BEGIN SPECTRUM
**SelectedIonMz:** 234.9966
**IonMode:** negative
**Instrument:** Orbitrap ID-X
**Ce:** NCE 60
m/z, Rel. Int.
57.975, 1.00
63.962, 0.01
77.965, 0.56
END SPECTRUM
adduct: [M-H]-
neutral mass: 236.0038
formula: C5H8N4O3S2
rdbe: 4
name: methazolamide
smiles: CC(=O)N=c1sc(S(N)(=O)=O)nn1C
